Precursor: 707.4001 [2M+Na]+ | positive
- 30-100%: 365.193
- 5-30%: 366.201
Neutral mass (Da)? 342.2056
What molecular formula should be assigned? C19H26N4O2
RDB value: 9
Instrument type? Bruker timsTOF Pro 2
Which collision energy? 40 eV
